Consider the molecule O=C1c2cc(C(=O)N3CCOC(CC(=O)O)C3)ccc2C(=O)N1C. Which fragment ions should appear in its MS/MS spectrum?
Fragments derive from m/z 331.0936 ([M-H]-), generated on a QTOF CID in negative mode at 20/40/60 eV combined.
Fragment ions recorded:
# 30-100%
331.0947 204.0296 160.0399
# 5-30%
287.1047 247.0729 174.0559
# 0-5%
259.1092 257.0932 242.0718 229.0980
CCS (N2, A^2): 180.3
